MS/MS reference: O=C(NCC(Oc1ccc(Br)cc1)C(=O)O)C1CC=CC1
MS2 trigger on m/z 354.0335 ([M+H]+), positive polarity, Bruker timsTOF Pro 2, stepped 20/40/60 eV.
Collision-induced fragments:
strong (>30%): 67.055 259.992 308.029
medium (5-30%): 95.050 118.042 135.068 196.960 213.987 354.035
weak (<5%): 65.039 182.082
CCS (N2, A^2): 258.5
